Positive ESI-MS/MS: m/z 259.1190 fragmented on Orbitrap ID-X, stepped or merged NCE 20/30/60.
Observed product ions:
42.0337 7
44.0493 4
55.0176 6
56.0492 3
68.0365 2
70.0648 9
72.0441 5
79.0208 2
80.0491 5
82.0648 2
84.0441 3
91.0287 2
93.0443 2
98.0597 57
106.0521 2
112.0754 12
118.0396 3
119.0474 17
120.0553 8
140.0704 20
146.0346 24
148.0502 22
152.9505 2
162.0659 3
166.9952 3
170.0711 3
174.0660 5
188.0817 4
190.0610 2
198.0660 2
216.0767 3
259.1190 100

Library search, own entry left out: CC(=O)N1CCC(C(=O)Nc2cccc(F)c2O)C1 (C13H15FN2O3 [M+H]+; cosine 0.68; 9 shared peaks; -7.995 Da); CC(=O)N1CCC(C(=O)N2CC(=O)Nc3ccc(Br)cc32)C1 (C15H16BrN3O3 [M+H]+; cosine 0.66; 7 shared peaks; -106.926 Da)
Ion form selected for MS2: [M+H]+
Neutral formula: C13H14N4O2
Give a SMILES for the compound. O=C(c1cnn2ccncc12)N1CCOCC12CC2
